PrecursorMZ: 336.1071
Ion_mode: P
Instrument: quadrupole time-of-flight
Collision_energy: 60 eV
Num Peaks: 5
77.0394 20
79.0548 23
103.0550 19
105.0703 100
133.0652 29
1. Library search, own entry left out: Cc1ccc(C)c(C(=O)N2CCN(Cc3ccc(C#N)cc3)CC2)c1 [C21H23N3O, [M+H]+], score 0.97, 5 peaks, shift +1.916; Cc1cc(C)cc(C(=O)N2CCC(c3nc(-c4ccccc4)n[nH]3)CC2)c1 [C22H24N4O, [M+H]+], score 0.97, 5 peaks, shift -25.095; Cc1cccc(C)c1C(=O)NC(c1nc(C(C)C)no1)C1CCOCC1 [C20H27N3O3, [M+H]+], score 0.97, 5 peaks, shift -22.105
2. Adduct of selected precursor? [M+H]+
3. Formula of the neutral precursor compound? C17H18FNO3S
4. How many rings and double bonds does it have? 9
5. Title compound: N-[3-fluoro-4-(methanesulfonylmethyl)phenyl]-2,3-dimethylbenzamide
6. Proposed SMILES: Cc1cccc(C(=O)Nc2ccc(CS(C)(=O)=O)c(F)c2)c1C
